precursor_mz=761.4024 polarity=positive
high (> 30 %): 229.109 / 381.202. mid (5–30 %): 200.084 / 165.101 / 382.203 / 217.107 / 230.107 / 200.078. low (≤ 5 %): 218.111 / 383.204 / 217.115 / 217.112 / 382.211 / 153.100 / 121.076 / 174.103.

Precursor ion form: [2M+H]+
Give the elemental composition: C20H24N6O2
Which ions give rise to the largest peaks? 229.109 C12H13N4O+; 217.107 C11H13N4O+; 165.101 C9H13N2O+
Structural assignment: CCc1c(C(=O)NCC2CCCOC2c2cn[nH]c2)cnn1-c1ccccn1
Compound: rac-5-ethyl-N-{[(2R,3S)-2-(1H-pyrazol-4-yl)oxan-3-yl]methyl}-1-(pyridin-2-yl)-1H-pyrazole-4-carboxamide
Instrument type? Bruker timsTOF Pro 2
Energy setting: stepped 20/40/60 eV
